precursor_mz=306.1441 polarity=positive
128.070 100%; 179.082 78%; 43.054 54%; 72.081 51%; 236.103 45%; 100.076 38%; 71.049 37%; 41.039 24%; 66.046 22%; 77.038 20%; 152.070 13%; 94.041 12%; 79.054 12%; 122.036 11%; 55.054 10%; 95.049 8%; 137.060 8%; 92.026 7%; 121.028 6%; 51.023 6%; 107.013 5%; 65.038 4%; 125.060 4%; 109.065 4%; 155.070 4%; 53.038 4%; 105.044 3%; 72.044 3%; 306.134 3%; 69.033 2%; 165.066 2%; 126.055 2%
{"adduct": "[M+H]+", "neutral_mass": "305.1376", "formula": "C15H19N3O4", "fragments": "236.103 C11H14N3O3+, 179.082 C9H11N2O2+, 100.076 C5H10NO+, 72.081 C4H10N+, 43.054 C3H7+", "groups": "amide, methoxy, benzene ring", "smiles": "COc1ccc(-c2noc(CNC(=O)C(C)C)n2)cc1OC", "instrument": "Orbitrap ID-X, MSn scans merged into one pseudo-MS2", "collision_energy": "stepped or merged NCE 15/20/40/60"}
